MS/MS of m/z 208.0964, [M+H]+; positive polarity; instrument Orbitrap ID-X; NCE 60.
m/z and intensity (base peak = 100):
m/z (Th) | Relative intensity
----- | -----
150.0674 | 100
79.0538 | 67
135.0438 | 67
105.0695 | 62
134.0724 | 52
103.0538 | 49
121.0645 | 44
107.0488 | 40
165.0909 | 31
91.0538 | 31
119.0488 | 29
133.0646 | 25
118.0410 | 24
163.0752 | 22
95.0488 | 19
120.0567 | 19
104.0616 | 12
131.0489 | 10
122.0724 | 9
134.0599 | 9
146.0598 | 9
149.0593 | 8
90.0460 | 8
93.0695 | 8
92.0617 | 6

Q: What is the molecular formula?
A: C11H13NO3
Q: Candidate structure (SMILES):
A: N1CCc2cc(OC)c(OC)cc2C1=O
Q: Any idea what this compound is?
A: Corydaldine
